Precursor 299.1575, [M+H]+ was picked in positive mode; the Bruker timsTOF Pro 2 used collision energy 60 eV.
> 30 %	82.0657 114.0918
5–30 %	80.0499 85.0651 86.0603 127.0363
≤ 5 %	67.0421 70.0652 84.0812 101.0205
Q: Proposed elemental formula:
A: C15H20F2N2O2
Q: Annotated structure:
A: COCC1(C(=O)N(C)Cc2ccc(F)cc2F)CCCN1
